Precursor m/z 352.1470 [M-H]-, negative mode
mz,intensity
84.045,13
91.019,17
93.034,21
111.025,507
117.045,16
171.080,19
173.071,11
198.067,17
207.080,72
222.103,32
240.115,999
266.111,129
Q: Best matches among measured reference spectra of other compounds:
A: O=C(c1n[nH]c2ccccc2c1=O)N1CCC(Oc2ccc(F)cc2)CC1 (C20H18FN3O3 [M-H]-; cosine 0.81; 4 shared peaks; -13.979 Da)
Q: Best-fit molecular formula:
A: C20H20FN3O2
Q: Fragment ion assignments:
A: 240.115 C14H14N3O-, 222.103 C14H12N3-, 111.025 C6H4FO-
Q: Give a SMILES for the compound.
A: c1(C)cnn(-c2ccccc2)c1NC(=O)C(C)(C)Oc1ccc(F)cc1
Q: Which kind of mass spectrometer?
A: Bruker timsTOF Pro 2
Q: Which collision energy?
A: 40 eV
Q: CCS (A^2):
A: 181.5
